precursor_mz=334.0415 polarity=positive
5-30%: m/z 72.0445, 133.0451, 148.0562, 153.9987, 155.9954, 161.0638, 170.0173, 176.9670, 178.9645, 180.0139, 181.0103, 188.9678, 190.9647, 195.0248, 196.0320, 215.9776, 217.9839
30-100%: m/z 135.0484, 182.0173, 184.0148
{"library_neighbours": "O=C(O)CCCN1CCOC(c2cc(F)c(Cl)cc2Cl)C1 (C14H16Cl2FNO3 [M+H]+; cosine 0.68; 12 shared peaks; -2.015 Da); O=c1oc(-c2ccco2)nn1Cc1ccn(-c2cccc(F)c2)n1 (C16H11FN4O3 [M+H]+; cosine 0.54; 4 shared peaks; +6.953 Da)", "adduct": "[M+H]+", "neutral_mass": "333.0335", "formula": "C14H14Cl2FNO3", "fragments": "215.9776 C9H5Cl2FN+, 188.9678 C8H4Cl2F+, 182.0173 C9H6ClFN+, 170.0173 C8H6ClFN+, 153.9987 C8H4ClF+", "smiles": "c1c(F)c(Cl)cc(Cl)c1C1CN(C2CCOC2=O)CCO1", "instrument": "Bruker timsTOF Pro 2", "collision_energy": "60 eV", "ccs": "173.6"}
